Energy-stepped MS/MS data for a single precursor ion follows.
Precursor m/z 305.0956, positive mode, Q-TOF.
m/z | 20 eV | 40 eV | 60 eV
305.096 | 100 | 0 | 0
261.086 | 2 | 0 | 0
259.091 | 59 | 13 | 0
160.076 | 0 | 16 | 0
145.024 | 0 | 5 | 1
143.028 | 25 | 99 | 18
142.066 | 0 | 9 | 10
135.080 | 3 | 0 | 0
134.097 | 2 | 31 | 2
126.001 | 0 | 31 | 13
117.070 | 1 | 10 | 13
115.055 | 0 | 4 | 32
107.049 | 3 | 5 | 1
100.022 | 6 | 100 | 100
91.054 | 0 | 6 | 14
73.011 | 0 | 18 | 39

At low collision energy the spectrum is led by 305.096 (C15H17N2O3S+); at high energy, 100.022 (C4H6NS+) takes over.
Q: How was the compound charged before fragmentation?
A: [M+H]+
Q: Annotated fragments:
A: 259.091 C14H15N2OS+; 160.076 C10H10NO+; 143.028 C5H7N2OS+; 142.066 C10H8N+; 134.097 C9H12N+; 126.001 C5H4NOS+; 117.070 C9H9+; 115.055 C9H7+
Q: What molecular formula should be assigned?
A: C15H16N2O3S
Q: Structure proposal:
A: N(C(=O)c1scnc1C)C(CC)(C(=O)O)c1ccccc1
